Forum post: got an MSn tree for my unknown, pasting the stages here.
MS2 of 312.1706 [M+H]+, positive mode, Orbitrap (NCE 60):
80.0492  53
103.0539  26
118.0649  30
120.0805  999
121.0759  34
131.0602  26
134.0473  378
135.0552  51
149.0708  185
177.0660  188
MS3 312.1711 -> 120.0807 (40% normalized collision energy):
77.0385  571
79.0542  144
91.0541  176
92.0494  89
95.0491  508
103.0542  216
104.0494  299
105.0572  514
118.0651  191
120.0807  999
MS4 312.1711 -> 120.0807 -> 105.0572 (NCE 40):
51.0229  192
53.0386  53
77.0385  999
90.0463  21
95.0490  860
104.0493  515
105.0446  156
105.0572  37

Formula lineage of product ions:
C18H22N3O2+ -(C10H12N2O2)-> C8H10N+ -(CH3)-> C7H7N+
Q: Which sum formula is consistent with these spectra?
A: C18H21N3O2
Q: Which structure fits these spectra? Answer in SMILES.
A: CN(CCCNc1cccc2c1NC(=O)CO2)c1ccccc1
